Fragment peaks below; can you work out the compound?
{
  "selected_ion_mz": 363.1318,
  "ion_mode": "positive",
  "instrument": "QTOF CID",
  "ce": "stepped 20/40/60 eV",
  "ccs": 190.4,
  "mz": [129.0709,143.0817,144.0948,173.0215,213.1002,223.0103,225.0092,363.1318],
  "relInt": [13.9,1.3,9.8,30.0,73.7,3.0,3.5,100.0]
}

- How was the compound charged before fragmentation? [M+Na]+
- Calc. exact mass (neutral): 340.1423
- What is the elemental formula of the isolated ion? C19H20N2NaO4+
- Assign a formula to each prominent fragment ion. 213.1002 C11H14N2NaO+; 173.0215 C8H6NaO3+; 129.0709 C10H9+
- Write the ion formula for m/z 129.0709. C10H9+
- Loss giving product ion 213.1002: C8H6O3
- Molecular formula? C19H20N2O4
- how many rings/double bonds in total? 11
- Detected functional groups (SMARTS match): amide, lactam, phenol, methoxy, benzene ring
- Structure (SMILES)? COc1cccc(C(=O)NC2CC(C)N(c3ccccc3)C2=O)c1O
